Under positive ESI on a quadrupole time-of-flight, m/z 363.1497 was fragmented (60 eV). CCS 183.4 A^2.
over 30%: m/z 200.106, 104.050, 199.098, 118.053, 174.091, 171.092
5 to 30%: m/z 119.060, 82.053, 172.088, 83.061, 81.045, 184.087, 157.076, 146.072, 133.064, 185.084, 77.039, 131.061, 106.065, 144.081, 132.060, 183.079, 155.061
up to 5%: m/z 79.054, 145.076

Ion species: [M+H]+. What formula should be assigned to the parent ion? C17H23N4O3S+. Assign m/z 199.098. C11H11N4+. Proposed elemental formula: C17H22N4O3S. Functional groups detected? aniline nitrogen; sulfonamide; benzene ring. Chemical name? N-[2-(3-cyclopropyl-1H-1,2,4-triazol-5-yl)phenyl]-1-(oxan-2-yl)methanesulfonamide. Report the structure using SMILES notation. O=S(=O)(CC1CCCCO1)Nc1ccccc1-c1nc(C2CC2)n[nH]1.
